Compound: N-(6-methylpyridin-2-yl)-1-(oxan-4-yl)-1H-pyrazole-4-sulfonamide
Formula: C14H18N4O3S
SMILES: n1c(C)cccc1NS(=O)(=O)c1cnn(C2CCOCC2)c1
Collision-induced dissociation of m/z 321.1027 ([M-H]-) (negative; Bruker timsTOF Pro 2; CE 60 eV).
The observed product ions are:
{65.0151; 2 | 67.0306; 4 | 91.0310; 100 | 93.0462; 22 | 106.0546; 7 | 107.0620; 6 | 121.0767; 4 | 145.0644; 6 | 151.0871; 12}
